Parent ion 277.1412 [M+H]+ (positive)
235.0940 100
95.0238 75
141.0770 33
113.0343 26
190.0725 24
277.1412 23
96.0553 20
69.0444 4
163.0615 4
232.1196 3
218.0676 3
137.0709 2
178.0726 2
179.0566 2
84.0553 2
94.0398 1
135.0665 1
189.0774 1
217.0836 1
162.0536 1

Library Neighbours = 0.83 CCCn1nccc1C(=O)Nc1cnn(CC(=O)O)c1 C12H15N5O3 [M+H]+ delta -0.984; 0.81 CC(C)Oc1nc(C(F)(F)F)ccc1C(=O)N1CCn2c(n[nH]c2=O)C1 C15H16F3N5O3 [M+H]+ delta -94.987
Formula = C12H16N6O2
Precursor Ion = C12H17N6O2+
Groups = amide, pyrazole
Smiles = CC(C)n1nccc1C(=O)Nc1cnn(CC(N)=O)c1
Instrument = Orbitrap ID-X
Collision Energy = NCE 15/20/60 merged
